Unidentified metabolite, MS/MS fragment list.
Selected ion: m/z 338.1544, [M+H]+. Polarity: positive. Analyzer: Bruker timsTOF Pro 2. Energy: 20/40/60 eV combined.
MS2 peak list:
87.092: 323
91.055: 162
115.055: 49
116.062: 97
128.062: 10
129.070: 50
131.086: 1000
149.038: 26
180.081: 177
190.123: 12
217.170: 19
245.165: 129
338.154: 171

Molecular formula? C16H23N3O3S. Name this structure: 4-[2-(2,3-dihydro-1H-inden-5-yl)acetyl]-N-methylpiperazine-1-sulfonamide. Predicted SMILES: CNS(=O)(=O)N1CCN(C(=O)Cc2ccc3c(c2)CCC3)CC1.
